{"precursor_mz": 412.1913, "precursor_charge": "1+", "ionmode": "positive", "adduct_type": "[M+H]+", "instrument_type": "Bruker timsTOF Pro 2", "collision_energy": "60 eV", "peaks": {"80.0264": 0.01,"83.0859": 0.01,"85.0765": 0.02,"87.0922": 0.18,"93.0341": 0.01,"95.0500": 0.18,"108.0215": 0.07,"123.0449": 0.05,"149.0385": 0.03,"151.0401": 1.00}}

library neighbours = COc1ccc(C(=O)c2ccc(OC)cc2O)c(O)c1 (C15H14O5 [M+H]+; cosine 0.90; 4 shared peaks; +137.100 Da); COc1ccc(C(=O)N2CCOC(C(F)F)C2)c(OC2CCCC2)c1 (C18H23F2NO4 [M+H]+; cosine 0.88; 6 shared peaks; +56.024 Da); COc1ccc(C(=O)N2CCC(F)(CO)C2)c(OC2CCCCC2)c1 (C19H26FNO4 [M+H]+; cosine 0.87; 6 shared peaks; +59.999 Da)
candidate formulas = C17H34NO6PS (-1.0 ppm), C19H29N3O5S (+3.0 ppm), C17H32ClFN3O3P (-3.3 ppm); 102 CHNOPSFCl formulas within 10 ppm
formula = C19H29N3O5S
smiles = COc1ccc(C(=O)N2CCN(S(=O)(=O)N(C)C3CCCCC3)CC2)c(O)c1
